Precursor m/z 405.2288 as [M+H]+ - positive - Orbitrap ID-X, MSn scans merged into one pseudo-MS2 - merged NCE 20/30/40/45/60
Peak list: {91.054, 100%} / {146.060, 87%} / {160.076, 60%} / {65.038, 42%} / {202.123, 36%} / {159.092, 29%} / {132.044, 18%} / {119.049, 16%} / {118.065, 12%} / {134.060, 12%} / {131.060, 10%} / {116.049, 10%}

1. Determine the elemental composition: C24H28N4O2
2. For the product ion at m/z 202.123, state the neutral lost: C11H13N3O
3. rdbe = 13
4. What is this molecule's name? N-[3-(1H-benzimidazol-2-yl)propyl]-4-methyl-2-(1-oxo-1,3-dihydro-2H-isoindol-2-yl)pentanamide
5. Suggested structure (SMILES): CC(C)CC(C(=O)NCCCc1nc2ccccc2[nH]1)N1Cc2ccccc2C1=O
